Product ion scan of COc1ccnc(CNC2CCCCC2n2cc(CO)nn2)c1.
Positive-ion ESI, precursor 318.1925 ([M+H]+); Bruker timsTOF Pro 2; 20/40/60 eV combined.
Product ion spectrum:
318.193	1.00 = C16H24N5O2+
272.176	0.69
260.177	0.35
246.161	0.55
219.150	0.71 = C13H19N2O+
202.124	0.22 = C13H16NO+
174.092	0.10 = C11H12NO+
139.087	0.11 = C7H11N2O+
137.072	0.10 = C7H9N2O+
123.069	0.62 = C5H7N4+
122.061	0.45 = C7H8NO+
96.081	0.10 = C6H10N+
